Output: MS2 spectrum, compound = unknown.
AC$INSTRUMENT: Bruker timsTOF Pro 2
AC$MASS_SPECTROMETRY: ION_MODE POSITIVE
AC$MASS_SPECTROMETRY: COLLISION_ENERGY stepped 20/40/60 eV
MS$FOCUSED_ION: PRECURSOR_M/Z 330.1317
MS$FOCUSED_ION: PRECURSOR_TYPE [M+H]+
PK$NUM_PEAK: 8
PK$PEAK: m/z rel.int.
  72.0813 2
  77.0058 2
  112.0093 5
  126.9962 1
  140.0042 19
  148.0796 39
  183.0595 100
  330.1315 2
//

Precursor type [M+H]+; M(neutral) = 330.1317 - 1.0073 = 329.1244 Da.
formula_candidates=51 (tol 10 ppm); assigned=C14H23N3O2S2; error=+3.8 ppm; rdbe=5
Subformula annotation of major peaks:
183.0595 C8H11N2OS+, loss of C6H13NOS
148.0796 C6H14NOS+, loss of C8H10N2OS
140.0042 C5H4N2OS+, loss of C9H20NOS
112.0093 C4H4N2S+, loss of C10H20NO2S
The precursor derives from 2,2-dimethyl-N-[5-(2-methylpropyl)-1,3-thiazol-2-yl]-1-oxo-1lambda4-thiomorpholine-4-carboxamide (C14H23N3O2S2), SMILES CC(C)Cc1cnc(NC(=O)N2CCS(=O)C(C)(C)C2)s1.
